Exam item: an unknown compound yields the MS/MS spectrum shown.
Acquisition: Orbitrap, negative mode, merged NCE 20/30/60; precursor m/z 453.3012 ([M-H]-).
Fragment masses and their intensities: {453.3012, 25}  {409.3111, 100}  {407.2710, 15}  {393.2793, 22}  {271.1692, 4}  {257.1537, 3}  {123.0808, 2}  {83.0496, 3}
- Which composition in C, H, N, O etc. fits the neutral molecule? C29H42O4
- Molecule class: Lipids and lipid-like molecules > Steroids and steroid derivatives
- Compound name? Antcin A
- Structure, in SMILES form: C=C(CCC(C)C1CCC2C3=C(C(=O)CC21C)C1(C)CCC(=O)C(C)C1CC3)C(C)C(=O)O
- Genus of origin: Taiwanofungus
